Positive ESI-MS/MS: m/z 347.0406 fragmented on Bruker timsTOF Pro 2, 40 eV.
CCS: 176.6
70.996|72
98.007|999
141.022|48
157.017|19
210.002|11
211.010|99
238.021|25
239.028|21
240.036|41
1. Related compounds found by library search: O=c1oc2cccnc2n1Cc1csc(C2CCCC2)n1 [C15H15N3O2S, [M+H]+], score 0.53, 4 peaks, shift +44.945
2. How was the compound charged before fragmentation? [M+H]+
3. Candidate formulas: C9H15F5O4S2 (+0.4 ppm), C12H15ClN4O2S2 (+2.4 ppm), C14H12F2O6S (+3.1 ppm), C8H14F4O8S (-3.5 ppm), C12H12FN2O7P (-9.5 ppm); 136 CHNOPSFCl formulas within 10 ppm
4. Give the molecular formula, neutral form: C12H15ClN4O2S2
5. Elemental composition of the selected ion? C12H16ClN4O2S2+
6. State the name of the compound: 5-chloro-6-(ethylamino)-N-methyl-N-[(1,3-thiazol-4-yl)methyl]pyridine-3-sulfonamide
7. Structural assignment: CCNc1ncc(S(=O)(=O)N(C)Cc2cscn2)cc1Cl
